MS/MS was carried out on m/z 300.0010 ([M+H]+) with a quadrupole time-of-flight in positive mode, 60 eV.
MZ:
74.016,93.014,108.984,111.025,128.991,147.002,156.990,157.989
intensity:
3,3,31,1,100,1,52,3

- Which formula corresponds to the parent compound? C11H7ClFN3O2S
- Notes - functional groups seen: amide; benzene ring; thiazole; aryl fluoride; aryl chloride
- Identify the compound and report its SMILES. NC(=O)c1cnc(NC(=O)c2ccc(F)cc2Cl)s1
